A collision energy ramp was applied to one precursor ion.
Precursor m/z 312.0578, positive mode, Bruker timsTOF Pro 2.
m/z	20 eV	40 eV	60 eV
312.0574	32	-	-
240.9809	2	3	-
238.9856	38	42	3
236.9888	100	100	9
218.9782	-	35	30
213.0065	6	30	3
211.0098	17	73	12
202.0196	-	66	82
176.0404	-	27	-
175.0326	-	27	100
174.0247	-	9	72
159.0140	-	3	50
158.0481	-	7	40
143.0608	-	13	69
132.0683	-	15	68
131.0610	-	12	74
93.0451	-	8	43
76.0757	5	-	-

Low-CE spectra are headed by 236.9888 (C10H6ClN2OS+); high-CE spectra are headed by 175.0326 (C9H7N2S+).
1. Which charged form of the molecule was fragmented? [M+H]+
2. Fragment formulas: 236.9888 C10H6ClN2OS+, 218.9782 C10H4ClN2S+, 211.0098 C9H8ClN2S+, 176.0404 C9H8N2S+, 175.0326 C9H7N2S+, 174.0247 C9H6N2S+, 159.0140 C9H5NS+, 93.0451 C5H5N2+
3. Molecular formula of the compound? C13H14ClN3O2S
4. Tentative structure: CC(CO)NC(=O)Nc1cccnc1-c1ccc(Cl)s1
